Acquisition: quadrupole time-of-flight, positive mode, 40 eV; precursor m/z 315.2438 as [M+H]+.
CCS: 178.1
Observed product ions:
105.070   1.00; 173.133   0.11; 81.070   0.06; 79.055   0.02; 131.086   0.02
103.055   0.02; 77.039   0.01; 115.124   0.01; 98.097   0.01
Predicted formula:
C20H30N2O
Q: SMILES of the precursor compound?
Cc1cccc(C2(C(=O)N3CCC(C)(CN)C3)CCCCC2)c1
